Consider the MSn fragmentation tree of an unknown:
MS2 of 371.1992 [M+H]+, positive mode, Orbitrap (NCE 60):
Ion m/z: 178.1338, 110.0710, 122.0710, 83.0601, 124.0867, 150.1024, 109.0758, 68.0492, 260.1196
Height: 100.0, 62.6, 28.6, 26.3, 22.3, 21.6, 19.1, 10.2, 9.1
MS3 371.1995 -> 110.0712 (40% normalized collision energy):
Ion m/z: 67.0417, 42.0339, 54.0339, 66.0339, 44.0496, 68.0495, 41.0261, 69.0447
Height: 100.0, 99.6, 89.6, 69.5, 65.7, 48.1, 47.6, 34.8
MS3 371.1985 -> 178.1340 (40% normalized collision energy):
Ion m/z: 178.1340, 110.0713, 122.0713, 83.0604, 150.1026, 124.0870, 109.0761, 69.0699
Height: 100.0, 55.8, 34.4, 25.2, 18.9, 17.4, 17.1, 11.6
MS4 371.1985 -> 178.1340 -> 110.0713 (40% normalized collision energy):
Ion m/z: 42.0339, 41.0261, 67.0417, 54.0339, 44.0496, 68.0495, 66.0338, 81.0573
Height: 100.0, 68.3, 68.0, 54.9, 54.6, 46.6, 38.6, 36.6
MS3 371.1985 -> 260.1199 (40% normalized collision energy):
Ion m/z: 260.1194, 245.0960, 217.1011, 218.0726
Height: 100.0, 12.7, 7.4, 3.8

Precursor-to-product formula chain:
C19H24FN6O+ -(C14H16FN3O)-> C5H8N3+
C19H24FN6O+ -(C9H8FN3O)-> C10H16N3+ -(C5H8)-> C5H8N3+
C19H24FN6O+ -(C5H9N3)-> C14H15FN3O+
{"formula": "C19H23FN6O", "smiles": "COc1ccc2c(NC3CCCN(c4cc(C)nn4C)C3)ncnc2c1F"}
